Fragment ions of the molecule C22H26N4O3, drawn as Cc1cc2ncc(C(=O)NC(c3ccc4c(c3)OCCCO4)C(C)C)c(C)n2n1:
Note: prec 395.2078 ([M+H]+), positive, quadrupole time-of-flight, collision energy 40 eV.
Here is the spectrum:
Large (> 30 %): 163.076 [C10H11O2+],205.123 [C13H17O2+]
Medium (5–30 %): 135.045 [C8H7O2+],150.068,174.067 [C9H8N3O+],177.092 [C11H13O2+]
Small (≤ 5 %): 107.050 [C7H7O+],119.086 [C9H11+],135.081 [C9H11O+],147.081 [C10H11O+],149.060 [C9H9O2+],151.076 [C9H11O2+],176.083 [C9H10N3O+],191.094 [C9H11N4O+],220.134 [C13H18NO2+]
CCS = 195.7
